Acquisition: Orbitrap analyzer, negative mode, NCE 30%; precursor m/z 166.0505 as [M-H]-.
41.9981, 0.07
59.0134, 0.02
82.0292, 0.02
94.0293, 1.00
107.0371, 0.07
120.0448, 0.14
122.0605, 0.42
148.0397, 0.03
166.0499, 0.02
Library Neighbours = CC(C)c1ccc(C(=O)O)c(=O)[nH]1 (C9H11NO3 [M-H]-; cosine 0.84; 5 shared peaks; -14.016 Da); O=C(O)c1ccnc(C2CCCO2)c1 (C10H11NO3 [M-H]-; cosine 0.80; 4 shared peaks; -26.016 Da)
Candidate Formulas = C6H11F2NS (-1.5 ppm), C8H9NO3 (-2.8 ppm)
Formula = C8H9NO3
Precursor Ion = C8H8NO3-
Neutral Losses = CO2 (carbon dioxide) to 122.0605, CH2O2 (formic acid (or H2O + CO)) to 120.0448
Smiles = O=C(O)CCc1ccc(=O)[nH]c1
